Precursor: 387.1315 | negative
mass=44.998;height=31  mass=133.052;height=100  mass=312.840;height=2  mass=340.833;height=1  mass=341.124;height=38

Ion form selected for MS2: [M+HCOO]-
Candidate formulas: C9H20ClFN8O3 (+0.6 ppm), C12H21F3N4O2S (-1.3 ppm), C17H18N4O4 (+1.4 ppm), C15H26ClF2O2P (+1.7 ppm), C20H17F3N2 (-3.2 ppm); 29 CHNOPSFCl formulas within 5 ppm
Q: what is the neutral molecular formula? C17H18N4O4
Top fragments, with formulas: 341.124 C17H17N4O4-; 133.052 C6H5N4-
Write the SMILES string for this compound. Nc1ncnc2c1ccn2C1OC(C(O)c2ccccc2)C(O)C1O
Instrument: Orbitrap ID-X
Collision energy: NCE 20
